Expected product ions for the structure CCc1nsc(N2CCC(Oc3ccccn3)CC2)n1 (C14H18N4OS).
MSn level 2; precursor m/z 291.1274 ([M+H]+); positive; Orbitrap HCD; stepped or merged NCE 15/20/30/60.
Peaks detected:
55.0540 5 C4H7+
56.0493 5 C3H6N+
59.9900 3
82.0648 3 C5H8N+
87.0009 9 C2H3N2S+
87.0260 3
88.0212 8
96.0442 8 C5H6NO+
108.0679 2
109.0757 4
114.0369 10
141.0479 2 C6H9N2S+
142.0432 33 C5H8N3S+
196.0901 100 C9H14N3S+
291.1275 15 C14H19N4OS+
